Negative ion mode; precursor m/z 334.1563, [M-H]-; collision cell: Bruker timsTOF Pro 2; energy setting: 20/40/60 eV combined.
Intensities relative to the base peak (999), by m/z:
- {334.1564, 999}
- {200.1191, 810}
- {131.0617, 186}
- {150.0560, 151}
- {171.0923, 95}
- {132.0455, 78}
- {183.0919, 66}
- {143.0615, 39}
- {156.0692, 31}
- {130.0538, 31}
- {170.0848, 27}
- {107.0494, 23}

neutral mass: 335.1634
formula: C20H21N3O2
rdbe: 12
smiles: c1ccc2[nH]c(C3CCCN(C(=O)c4cc(C)ccc4O)C3)nc2c1
